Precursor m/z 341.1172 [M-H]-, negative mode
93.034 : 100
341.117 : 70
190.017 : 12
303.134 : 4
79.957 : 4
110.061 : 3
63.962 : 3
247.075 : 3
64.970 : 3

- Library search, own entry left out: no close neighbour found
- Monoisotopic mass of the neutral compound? 342.1249
- Formula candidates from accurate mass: C14H24ClFO6 (-0.2 ppm), C15H22N2O5S (-1.4 ppm), C16H23FN2OS2 (+2.6 ppm); 36 CHNOPSFCl formulas within 5 ppm
- Which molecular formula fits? C15H22N2O5S
- Can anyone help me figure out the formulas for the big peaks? 190.017 C6H8NO4S-, 110.061 C6H8NO-, 93.034 C6H5O-, 79.957 O3S-
- What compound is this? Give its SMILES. CN(CCOc1ccccc1)S(=O)(=O)N1CCC(C(=O)O)CC1
- Instrument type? Orbitrap ID-X
- Which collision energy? merged NCE 20/30/60
